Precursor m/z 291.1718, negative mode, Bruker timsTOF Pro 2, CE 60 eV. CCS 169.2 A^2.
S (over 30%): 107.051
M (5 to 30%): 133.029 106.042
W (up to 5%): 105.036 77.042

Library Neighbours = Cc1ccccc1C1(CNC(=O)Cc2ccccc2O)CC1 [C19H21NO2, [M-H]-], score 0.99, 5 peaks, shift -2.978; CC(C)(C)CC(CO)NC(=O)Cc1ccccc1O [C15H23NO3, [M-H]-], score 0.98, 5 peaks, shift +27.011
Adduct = [M-H]-
Formula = C16H24N2O3
Fragments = 133.029 C8H5O2-; 107.051 C7H7O-; 106.042 C7H6O-
Smiles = CC(CNC(=O)Cc1ccccc1O)CN1CCOCC1
